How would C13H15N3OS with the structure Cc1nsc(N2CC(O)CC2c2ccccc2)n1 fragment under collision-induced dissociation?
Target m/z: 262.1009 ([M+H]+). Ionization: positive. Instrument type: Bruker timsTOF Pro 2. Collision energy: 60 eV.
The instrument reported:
**Tall [over 30%]** 115.0550 [C9H7+], 127.0550 [C10H7+], 128.0628 [C10H8+]
**Medium [5 to 30%]** 74.0070, 77.0398 [C6H5+], 91.0549 [C7H7+], 117.0705 [C9H9+], 126.0469 [C10H6+], 143.0739 [C10H9N+], 169.0768
Collision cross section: 154.2
